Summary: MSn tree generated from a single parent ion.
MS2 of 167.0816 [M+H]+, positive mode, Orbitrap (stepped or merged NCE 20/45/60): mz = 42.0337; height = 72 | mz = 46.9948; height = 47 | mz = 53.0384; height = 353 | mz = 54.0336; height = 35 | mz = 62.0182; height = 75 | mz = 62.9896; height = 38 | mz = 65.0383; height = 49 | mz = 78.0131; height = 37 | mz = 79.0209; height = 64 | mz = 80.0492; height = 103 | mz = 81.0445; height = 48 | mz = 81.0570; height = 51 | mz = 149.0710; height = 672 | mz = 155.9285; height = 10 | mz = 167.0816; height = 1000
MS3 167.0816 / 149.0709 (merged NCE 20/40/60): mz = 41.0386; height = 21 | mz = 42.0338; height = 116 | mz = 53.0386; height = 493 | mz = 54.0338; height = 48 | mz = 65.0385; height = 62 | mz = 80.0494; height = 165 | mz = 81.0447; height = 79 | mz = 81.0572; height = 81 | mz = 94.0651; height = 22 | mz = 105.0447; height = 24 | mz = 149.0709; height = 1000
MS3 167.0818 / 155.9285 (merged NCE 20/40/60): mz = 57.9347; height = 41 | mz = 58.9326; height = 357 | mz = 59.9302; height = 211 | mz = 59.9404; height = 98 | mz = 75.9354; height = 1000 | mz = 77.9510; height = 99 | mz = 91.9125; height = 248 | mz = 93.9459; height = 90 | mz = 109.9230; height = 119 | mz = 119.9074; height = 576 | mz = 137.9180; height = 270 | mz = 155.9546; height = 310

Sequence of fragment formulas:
C8H11N2O2+, minus H2O gives C8H9N2O+
Question: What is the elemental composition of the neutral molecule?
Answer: C8H10N2O2
Question: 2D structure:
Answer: Cn1nc(C(=O)O)cc1C1CC1
